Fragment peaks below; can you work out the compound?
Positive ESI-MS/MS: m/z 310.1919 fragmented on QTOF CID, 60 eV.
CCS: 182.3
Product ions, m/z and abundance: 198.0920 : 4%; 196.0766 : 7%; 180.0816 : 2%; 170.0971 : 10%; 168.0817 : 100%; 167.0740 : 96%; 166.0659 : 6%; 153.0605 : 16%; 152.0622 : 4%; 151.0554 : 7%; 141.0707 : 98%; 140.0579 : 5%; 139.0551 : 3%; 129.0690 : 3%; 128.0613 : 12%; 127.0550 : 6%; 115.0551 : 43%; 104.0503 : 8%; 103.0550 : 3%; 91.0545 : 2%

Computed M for [M+H]+: 310.1919 - 1.0073 = 309.1846
16 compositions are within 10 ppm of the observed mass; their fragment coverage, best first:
C19H23N3O +1.7 ppm, 92%
C12H20FN9 +6.6 ppm, 65%
C9H21F2N9O +2.9 ppm, 59%
C19H23N3O (+1.7 ppm, RDBE 10) gives the best fit to the product ions.
Annotated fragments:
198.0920 C13H12NO+, loss of C6H12N2
196.0766 C13H10NO+, loss of C6H14N2
170.0971 C12H12N+, loss of C7H12N2O
168.0817 C12H10N+, loss of C7H14N2O
167.0740 C12H9N+, loss of C7H15N2O
166.0659 C12H8N+, loss of C7H16N2O
152.0622 C12H8+, loss of C7H16N3O
151.0554 C12H7+, loss of C7H17N3O
104.0503 C7H6N+, loss of C12H18N2O
Parts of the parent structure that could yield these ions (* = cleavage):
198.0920 *C(=O)c1ccc(-c2ccccc2)nc1C
196.0766 *C(=O)c1ccc(-c2ccccc2)nc1C
170.0971 *c1ccc(-c2ccccc2)nc1C
168.0817 *c1ccc(-c2ccccc2)nc1C
Identified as 1-[1-(2-methyl-6-phenylpyridine-3-carbonyl)piperidin-4-yl]methanamine (C19H23N3O); SMILES: c1cc(C(=O)N2CCC(CN)CC2)c(C)nc1-c1ccccc1
